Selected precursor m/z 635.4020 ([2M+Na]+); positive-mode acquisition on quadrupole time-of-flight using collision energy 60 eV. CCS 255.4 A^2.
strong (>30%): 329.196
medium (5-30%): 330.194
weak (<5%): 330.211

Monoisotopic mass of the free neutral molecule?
306.2056
Which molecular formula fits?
C16H26N4O2
What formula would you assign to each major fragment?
329.196 C16H26N4NaO2+
